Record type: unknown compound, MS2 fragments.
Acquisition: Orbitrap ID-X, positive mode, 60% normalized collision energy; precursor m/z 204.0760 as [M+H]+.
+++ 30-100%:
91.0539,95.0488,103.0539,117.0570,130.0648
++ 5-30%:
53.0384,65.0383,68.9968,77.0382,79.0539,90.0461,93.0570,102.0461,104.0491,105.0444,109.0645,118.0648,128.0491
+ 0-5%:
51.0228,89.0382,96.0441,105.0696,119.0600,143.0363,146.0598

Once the [M+H]+ adduct is accounted for, M = 204.0760 - 1.0073 = 203.0687 Da.
There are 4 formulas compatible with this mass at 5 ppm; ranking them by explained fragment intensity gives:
C10H9N3O2 -3.7 ppm, 100%
C5H9F4N3O +2.7 ppm, 60%
C5H10ClN7 +0.5 ppm, 7%
C7H13ClF3N -0.7 ppm, 0%
Fragment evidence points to C10H9N3O2; deviation -3.7 ppm, 8 rings plus double bonds.
So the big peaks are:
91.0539 C7H7+, loss of C3H3N3O2
90.0461 C7H6+, loss of C3H4N3O2
89.0382 C7H5+, loss of C3H5N3O2
79.0539 C6H7+, loss of C4H3N3O2
77.0382 C6H5+, loss of C4H5N3O2; phenyl
Assign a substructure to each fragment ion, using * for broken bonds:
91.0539 *c1ccc(C)cc1
90.0461 *c1ccc(C)cc1
89.0382 *c1ccc(C)cc1
79.0539 *c1ccc(*)cc1
Taken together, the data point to Cc1ccc(-n2cc(C(=O)O)nn2)cc1 (C10H9N3O2).
